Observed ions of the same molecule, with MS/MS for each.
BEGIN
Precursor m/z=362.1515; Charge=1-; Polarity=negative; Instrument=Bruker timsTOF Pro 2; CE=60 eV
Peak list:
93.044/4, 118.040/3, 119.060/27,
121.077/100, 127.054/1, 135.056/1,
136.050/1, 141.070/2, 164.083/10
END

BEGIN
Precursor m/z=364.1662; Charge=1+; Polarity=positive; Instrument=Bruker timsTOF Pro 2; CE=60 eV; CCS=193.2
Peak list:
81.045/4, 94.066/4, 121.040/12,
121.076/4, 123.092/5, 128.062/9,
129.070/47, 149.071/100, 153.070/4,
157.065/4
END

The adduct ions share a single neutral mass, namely 363.1588 from 362.1515 as [M-H]-, 363.1589 from 364.1662 as [M+H]+.
1. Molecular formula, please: C21H21N3O3
2. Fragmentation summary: from the [M+H]+ precursor, 149.071 C8H9N2O+, 129.070 C10H9+, 128.062 C10H8+, 123.092 C7H11N2+, 121.040 C6H5N2O+
3. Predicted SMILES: O=C(O)CC(NC(=O)c1cnn2c1CCCC2)c1ccc2ccccc2c1
